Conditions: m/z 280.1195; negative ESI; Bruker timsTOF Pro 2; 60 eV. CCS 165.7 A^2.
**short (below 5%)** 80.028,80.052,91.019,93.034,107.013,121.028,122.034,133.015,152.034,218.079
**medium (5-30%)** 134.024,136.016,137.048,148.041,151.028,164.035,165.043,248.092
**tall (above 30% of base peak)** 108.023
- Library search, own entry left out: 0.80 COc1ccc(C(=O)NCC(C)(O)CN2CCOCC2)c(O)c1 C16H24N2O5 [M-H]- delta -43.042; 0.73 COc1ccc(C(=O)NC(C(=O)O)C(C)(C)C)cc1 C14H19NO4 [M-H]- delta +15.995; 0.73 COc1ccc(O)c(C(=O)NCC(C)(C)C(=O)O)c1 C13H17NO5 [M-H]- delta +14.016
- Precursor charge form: [M-H]-
- Anyone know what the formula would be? C14H19NO5
- Which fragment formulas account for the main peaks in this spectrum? 165.043 C8H7NO3-; 164.035 C8H6NO3-; 108.023 C6H4O2-
- Best-matching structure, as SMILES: COc1cccc(C(=O)NCC2(O)CCOC2C)c1O
